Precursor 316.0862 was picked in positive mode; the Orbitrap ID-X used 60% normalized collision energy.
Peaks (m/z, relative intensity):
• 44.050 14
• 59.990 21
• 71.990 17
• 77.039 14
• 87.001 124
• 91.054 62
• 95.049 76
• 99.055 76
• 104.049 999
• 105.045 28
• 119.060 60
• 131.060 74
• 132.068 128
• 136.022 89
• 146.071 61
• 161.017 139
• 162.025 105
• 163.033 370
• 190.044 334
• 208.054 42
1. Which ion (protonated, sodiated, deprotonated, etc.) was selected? [M+H]+
2. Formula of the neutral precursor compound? C14H13N5O2S
3. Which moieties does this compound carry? amide, thioether, benzene ring
4. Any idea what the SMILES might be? c1nc(SCC(=O)Nc2cc(C)on2)n(-c2ccccc2)n1
